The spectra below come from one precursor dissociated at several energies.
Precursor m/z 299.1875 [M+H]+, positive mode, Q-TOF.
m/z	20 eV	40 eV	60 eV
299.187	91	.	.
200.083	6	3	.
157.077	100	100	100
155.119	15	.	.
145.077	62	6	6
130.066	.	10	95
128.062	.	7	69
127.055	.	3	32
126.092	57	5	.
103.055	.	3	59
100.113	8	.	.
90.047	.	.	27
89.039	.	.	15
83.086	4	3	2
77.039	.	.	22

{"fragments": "157.077 C10H9N2+; 155.119 C8H15N2O+; 145.077 C9H9N2+; 126.092 C7H12NO+; 90.047 C7H6+; 89.039 C7H5+; 77.039 C6H5+", "formula": "C17H22N4O", "smiles": "CC1(C)CCCN1C(=O)NCc1ccc(-n2cccn2)cc1"}
